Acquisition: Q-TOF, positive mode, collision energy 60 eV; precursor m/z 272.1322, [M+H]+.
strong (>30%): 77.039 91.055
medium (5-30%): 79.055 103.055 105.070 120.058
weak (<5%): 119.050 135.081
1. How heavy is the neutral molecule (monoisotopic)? 271.1242
2. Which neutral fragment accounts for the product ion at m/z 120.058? C5H14NO2S
3. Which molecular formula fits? C13H21NO3S
4. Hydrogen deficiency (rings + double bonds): 4
5. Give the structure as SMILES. COc1cc(S(=O)(=O)NCC(C)C)c(C)cc1C
